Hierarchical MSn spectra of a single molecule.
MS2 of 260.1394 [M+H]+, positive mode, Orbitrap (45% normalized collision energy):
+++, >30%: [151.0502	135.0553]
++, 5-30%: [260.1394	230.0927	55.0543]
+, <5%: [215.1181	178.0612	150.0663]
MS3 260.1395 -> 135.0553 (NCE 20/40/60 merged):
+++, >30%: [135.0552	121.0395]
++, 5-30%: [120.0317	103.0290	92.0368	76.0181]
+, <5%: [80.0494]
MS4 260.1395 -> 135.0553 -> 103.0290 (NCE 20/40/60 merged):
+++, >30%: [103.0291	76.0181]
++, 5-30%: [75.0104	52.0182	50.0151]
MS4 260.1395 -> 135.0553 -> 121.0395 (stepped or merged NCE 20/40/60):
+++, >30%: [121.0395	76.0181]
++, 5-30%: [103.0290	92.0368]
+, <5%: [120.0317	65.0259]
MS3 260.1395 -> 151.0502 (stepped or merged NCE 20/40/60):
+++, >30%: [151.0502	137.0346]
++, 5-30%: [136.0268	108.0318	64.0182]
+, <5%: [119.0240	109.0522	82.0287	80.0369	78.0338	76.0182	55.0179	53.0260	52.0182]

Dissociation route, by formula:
C14H18N3O2+ -(C7H11NO)-> C7H7N2O+ -(CH4O)-> C6H3N2+
C14H18N3O2+ -(C7H11NO)-> C7H7N2O+ -(CH2)-> C6H5N2O+
What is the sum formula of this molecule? C14H17N3O2. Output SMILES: COc1cc(-c2noc(C(C)(C)C3CC3)n2)ccn1.
